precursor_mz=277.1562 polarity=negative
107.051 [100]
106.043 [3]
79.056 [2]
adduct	[M-H]-
formula	C15H22N2O3
fragments	107.051 C7H7O-, 106.043 C7H6O-
smiles	O=C(Cc1cccc(O)c1)NCCCN1CCOCC1
instrument	Bruker timsTOF Pro 2
collision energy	40 eV
ccs	165.3
